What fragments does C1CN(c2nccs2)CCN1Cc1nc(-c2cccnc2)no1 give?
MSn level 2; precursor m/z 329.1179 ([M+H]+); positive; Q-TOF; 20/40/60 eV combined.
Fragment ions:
182.075 100 C8H12N3S+
127.033 52 C5H7N2S+
329.118 32 C15H17N6OS+
82.065 26 C5H8N+
153.049 16 C7H9N2S+
101.017 12 C3H5N2S+
80.050 9 C5H6N+
100.022 7
184.073 6
139.033 6 C6H7N2S+
125.017 3 C5H5N2S+
113.017 2 C4H5N2S+
111.002 2 C4H3N2S+
CCS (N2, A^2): 178.8
